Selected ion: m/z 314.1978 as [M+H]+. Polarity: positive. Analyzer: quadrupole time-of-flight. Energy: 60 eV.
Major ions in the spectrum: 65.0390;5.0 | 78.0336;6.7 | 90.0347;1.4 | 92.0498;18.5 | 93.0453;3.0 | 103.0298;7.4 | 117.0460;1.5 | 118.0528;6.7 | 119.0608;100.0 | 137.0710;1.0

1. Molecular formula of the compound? C17H23N5O
2. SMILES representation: Cn1cc(CNCC2CCCOC2c2ccnn2C)cc1C#N
